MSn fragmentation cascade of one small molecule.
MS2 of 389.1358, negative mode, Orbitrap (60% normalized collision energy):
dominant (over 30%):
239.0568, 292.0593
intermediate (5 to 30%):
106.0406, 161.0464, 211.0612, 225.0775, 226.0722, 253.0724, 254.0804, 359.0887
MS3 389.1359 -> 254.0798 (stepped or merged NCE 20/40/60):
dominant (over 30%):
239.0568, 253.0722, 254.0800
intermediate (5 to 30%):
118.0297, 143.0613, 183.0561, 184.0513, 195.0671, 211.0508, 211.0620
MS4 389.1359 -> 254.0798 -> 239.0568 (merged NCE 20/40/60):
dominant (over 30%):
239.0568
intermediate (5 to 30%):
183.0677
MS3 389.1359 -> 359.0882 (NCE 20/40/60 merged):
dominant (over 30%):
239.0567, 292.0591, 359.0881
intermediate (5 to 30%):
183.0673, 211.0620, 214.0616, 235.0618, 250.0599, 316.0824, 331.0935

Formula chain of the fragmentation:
C20H17N6O3- -(C7H7N2O)-> C13H10N4O2- -(CH3)-> C12H7N4O2-
C20H17N6O3- -(C2H6)-> C18H11N6O3-
{"adduct": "[M-H]-", "formula": "C20H18N6O3", "smiles": "COc1ccc(-c2cc3nccn3c(Nc3ncccc3C(N)=O)n2)cc1OC", "name": "BAY 61-3606"}
